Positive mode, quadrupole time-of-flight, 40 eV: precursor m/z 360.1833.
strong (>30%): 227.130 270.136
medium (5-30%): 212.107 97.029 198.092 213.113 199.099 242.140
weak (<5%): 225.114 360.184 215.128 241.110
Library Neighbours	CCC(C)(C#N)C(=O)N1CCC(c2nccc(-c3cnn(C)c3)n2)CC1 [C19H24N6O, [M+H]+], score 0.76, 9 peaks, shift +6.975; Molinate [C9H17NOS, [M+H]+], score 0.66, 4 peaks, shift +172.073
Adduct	[M+H]+
Formula	C18H22FN5O2
Smiles	Cn1cc(-c2ccnc(C3CCN(C(=O)C4(F)CCOC4)CC3)n2)cn1
